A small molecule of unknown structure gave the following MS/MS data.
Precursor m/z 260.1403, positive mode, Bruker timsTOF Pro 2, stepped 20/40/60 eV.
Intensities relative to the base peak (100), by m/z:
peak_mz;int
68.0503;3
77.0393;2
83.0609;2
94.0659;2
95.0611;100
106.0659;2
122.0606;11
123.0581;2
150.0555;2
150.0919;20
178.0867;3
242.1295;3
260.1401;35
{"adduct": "[M+H]+", "neutral_mass": "259.1321", "precursor_ion": "C14H18N3O2+", "fragments": "242.1295 C14H16N3O+, 178.0867 C10H12NO2+, 150.0919 C9H12NO+, 122.0606 C7H8NO+, 95.0611 C5H7N2+", "neutral_losses": "H2O (water) to 242.1295", "diagnostic_ions": "77.0393 = phenyl", "formula": "C14H17N3O2", "rdbe": "8", "groups": "amide; benzene ring; pyrazole", "smiles": "CCOc1cccc(NC(=O)Cn2cc(C)cn2)c1"}
